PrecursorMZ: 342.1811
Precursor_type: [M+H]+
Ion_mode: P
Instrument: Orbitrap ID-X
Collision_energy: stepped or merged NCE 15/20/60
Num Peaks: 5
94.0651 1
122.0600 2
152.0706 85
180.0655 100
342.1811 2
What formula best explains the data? C19H23N3O3. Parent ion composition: C19H24N3O3+. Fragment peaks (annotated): 180.0655 C9H10NO3+, 152.0706 C8H10NO2+. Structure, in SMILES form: Cc1c(OCC(=O)N2CCN(c3ccccc3)CC2)c(=O)ccn1C.
